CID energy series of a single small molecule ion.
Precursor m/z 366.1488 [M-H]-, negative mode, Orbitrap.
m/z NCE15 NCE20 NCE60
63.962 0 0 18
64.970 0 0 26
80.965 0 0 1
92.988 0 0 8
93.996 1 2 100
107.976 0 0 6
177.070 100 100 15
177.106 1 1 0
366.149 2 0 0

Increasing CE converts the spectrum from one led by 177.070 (C6H13N2O2S-) to one led by 93.996 (CH4NO2S-).
What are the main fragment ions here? 177.070 C6H13N2O2S-, 93.996 CH4NO2S-, 64.970 HO2S-, 63.962 O2S-. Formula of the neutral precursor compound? C17H25N3O4S. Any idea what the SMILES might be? C1Oc2c(C)cccc2CC1NC(=O)N1CCC(S(=O)(=O)NC)CC1.
